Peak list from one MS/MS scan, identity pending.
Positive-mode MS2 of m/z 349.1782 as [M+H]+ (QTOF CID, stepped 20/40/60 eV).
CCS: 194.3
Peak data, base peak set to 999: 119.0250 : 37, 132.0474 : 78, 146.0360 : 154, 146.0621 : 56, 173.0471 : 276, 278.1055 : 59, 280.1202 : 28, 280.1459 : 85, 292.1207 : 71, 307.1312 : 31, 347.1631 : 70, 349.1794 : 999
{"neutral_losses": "C3H6 (propene) to 307.1312", "formula": "C19H20N6O", "groups": "amide, tertiary amine, benzene ring, pyridine", "smiles": "CCCN1Cc2cccc(NC(=O)c3ccc(-n4cncn4)nc3)c2C1"}
